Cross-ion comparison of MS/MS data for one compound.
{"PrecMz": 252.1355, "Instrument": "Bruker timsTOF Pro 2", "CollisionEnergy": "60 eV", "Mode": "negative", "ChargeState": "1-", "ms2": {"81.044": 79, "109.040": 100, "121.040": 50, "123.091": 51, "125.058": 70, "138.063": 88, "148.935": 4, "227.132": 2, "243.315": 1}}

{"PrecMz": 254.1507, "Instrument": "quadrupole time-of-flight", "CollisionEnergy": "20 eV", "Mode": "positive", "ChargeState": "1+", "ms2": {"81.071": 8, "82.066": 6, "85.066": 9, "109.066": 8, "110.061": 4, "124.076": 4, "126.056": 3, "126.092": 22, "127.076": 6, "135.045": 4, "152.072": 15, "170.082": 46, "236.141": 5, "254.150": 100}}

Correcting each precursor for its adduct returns 253.1428 from 252.1355 as [M-H]-, 253.1434 from 254.1507 as [M+H]+.
Q: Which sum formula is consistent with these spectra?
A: C12H19N3O3
Q: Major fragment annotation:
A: from the [M+H]+ precursor, 127.076 C7H11O2+; 126.092 C7H12NO+; 109.066 C7H9O+; 85.066 C5H9O+; 81.071 C6H9+
Q: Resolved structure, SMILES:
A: CC(C)c1noc(N2CC(C)C(CC(=O)O)C2)n1
Q: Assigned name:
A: rac-2-[(3R,4R)-4-methyl-1-[3-(propan-2-yl)-1,2,4-oxadiazol-5-yl]pyrrolidin-3-yl]acetic acid
